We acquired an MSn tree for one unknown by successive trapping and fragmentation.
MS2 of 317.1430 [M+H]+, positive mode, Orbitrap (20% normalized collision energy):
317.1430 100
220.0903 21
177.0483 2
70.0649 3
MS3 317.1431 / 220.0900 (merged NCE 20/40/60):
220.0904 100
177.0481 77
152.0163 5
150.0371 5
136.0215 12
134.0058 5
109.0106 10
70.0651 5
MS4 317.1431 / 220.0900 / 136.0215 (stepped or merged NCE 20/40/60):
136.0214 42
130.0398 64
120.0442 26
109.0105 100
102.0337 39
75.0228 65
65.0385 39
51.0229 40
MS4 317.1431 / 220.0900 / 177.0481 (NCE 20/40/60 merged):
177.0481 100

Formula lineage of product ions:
C16H21N4OS+, minus C5H7NO gives C11H14N3S+, minus C4H8N2 gives C7H6NS+
C16H21N4OS+, minus C5H7NO gives C11H14N3S+, minus C2H5N gives C9H9N2S+
1. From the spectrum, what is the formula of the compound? C16H20N4OS
2. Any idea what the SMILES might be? O=C1NCCCC1N1CCN(c2nsc3ccccc23)CC1
